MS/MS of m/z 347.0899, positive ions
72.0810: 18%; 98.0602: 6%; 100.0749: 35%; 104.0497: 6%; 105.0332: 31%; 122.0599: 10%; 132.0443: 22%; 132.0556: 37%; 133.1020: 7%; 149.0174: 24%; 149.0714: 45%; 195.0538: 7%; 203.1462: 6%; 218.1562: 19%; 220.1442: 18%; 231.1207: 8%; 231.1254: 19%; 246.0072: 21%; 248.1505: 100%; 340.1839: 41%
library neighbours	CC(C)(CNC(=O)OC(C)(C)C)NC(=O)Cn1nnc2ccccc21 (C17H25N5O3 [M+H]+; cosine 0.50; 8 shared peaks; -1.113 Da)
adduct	[M+H]+
formula	C14H19FN2O3S2
fragments	246.0072 C9H9FNO2S2+, 122.0599 C7H8NO+, 100.0749 C5H10NO+, 98.0602 C5H8NO+, 72.0810 C4H10N+
smiles	C1(C(=O)NC(C)CC)CSCN1S(=O)(=O)c1ccccc1F
name	N-(butan-2-yl)-3-(2-fluorobenzenesulfonyl)-1,3-thiazolidine-4-carboxamide
instrument	Bruker timsTOF Pro 2
collision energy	stepped 20/40/60 eV
ccs	251.6
